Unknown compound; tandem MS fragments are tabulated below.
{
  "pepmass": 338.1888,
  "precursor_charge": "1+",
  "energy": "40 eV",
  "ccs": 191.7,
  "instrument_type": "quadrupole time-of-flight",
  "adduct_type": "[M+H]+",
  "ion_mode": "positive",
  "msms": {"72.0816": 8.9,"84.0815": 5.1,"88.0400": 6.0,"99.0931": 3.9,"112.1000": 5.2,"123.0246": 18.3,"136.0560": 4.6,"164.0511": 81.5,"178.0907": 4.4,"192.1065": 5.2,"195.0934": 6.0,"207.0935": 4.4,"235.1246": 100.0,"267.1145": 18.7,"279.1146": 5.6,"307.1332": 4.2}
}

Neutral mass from [M+H]+: 338.1888 - 1.0073 = 337.1815 Da.
Neutral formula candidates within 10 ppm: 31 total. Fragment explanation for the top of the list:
C18H28NO3P +2.5 ppm, 53%
C17H24FN3O3 +4.0 ppm, 91%
C12H25ClFN7O +6.6 ppm, 47%
C14H26ClF2N5 -8.8 ppm, 76%
C12H27N5O4S +9.3 ppm, 70%
No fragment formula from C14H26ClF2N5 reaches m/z 267.1145, yet C17H24FN3O3 explains it as C13H16FN2O3+.
Fragment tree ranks C17H24FN3O3 first (+4.0 ppm, RDBE 7).
Main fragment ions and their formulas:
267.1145 C13H16FN2O3+, loss of C4H9N
235.1246 C13H16FN2O+, loss of C4H9NO2
195.0934 C10H12FN2O+, loss of C7H13NO2
164.0511 C9H7FNO+, loss of C8H18N2O2
123.0246 C7H4FO+, loss of C10H21N3O2
88.0400 C3H6NO2+, loss of C14H19FN2O
72.0816 C4H10N+, loss of C13H15FN2O3
Explained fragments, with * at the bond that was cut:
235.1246 *C(=O)c1ccc(N2CCN(CC)CC2)c(F)c1
164.0511 *CN(C)C(=O)c1ccc(*)c(F)c1
123.0246 *C(=O)c1ccc(*)c(F)c1
88.0400 *N(*)CCC(=O)O
Spectrum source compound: CCN1CCN(c2ccc(C(=O)N(C)CCC(=O)O)cc2F)CC1, C17H24FN3O3.
